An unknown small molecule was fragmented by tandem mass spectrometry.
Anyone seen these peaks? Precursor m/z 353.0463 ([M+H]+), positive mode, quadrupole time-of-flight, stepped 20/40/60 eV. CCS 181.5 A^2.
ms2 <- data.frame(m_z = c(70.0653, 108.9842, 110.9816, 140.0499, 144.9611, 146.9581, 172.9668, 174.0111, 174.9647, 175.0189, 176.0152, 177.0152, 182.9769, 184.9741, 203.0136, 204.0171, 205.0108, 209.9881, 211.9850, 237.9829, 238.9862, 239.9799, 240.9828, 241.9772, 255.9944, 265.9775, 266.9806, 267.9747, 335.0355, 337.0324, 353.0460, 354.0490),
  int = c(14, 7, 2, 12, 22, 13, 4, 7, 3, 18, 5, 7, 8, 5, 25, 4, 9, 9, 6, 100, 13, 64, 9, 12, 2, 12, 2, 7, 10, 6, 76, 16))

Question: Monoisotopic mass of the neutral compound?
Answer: 352.0381
Question: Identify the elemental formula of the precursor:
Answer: C16H15Cl2N2O3+
Question: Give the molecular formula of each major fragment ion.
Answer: 237.9829 C11H6Cl2NO+, 144.9611 C6H3Cl2+, 70.0653 C4H8N+
Question: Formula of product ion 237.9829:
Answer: C11H6Cl2NO+
Question: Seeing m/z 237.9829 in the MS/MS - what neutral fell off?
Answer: C5H9NO2
Question: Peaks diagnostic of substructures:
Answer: 70.0653 = pyrrolinium (proline/pyrrolidine immonium)
Question: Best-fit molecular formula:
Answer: C16H14Cl2N2O3
Question: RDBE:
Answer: 10
Question: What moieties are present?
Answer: amide, alcohol, benzene ring, pyridine, pyrrolidine, aryl chloride
Question: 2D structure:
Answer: n1c(Oc2ccc(Cl)c(Cl)c2)cccc1C(=O)N1CCC(O)C1
